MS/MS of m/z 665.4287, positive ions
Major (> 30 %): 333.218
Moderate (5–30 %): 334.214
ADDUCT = [2M+H]+
FORMULA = C19H28N2O3
INSTRUMENT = Bruker timsTOF Pro 2
COLLISION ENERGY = 20 eV
CCS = 270.0
